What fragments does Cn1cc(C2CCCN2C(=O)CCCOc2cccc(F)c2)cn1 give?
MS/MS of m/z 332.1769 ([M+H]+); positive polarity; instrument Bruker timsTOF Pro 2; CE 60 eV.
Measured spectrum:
MID-SIZE PEAKS: [120.0690, 119.0610]
BIG PEAKS: [135.0927, 133.0767, 108.0817, 95.0621, 94.0663, 93.0582]
CCS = 182.8
